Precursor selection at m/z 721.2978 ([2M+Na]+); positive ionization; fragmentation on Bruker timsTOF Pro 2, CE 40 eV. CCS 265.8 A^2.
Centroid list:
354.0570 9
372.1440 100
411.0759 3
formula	C19H19N5O2
fragments	372.1440 C19H19N5NaO2+
